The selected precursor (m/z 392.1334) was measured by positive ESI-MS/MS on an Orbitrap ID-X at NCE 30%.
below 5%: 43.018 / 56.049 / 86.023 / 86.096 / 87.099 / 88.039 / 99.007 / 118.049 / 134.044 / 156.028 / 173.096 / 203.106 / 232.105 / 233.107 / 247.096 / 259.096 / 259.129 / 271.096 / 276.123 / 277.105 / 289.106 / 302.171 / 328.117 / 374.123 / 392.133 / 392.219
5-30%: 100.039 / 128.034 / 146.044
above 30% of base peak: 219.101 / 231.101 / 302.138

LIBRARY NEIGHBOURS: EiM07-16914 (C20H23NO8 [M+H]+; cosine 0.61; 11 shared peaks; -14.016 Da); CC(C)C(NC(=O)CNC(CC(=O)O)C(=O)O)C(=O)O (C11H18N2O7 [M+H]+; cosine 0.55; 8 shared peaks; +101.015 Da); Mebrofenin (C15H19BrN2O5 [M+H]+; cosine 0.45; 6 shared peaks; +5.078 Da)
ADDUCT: [M+H]+
FORMULA: C19H21NO8
FRAGMENTS: 302.138 C17H20NO4+, 231.101 C14H15O3+, 219.101 C13H15O3+
NAME: EiM07-16913
SMILES: CCCc1cc(=O)oc2c(C)c(OCC(=O)NC(CC(=O)O)C(=O)O)ccc12
